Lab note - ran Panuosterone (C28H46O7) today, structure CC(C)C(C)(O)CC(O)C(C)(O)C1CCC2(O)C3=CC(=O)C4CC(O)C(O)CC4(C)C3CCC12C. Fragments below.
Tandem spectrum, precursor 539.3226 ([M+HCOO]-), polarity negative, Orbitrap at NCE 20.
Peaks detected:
44.9979;33 87.0448;100 [C4H7O2-] 319.1901;35 [C19H27O4-] 493.3151;98 [C28H45O7-] 539.3225;26
